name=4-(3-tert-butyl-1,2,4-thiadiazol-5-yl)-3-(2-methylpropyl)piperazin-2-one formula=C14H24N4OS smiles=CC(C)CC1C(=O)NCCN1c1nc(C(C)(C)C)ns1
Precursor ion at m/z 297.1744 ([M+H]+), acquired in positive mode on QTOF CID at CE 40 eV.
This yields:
m/z 97.065 intensité 0.17 (C6H9O+)
m/z 101.017 intensité 0.23
m/z 112.113 intensité 0.16 (C7H14N+)
m/z 116.053 intensité 0.13
m/z 128.030 intensité 0.16 (C4H6N3S+)
m/z 131.064 intensité 0.11
m/z 140.108 intensité 0.38 (C8H14NO+)
m/z 143.065 intensité 0.20 (C6H11N2S+)
m/z 158.076 intensité 0.82 (C6H12N3S+)
m/z 170.076 intensité 0.11 (C7H12N3S+)
m/z 184.091 intensité 1.00 (C8H14N3S+)
m/z 201.118 intensité 0.10 (C8H17N4S+)
m/z 211.102 intensité 0.11 (C9H15N4S+)
m/z 212.074 intensité 0.10 (C8H12N4OS+)
m/z 227.097 intensité 0.25 (C9H15N4OS+)
m/z 297.175 intensité 0.91 (C14H25N4OS+)
CCS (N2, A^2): 173.8
